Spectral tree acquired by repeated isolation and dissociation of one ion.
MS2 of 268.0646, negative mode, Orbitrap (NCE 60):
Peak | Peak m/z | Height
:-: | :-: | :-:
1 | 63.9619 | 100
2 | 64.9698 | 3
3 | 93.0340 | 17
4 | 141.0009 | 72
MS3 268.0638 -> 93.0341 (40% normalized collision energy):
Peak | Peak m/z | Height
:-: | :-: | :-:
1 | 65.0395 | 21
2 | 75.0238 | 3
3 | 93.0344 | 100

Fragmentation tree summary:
C12H14NO4S- -(C6H9NO3S)-> C6H5O-
Adduct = [M-H]-
Formula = C12H15NO4S
Smiles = O=C(O)C1CCCCN1S(=O)(=O)c1ccccc1
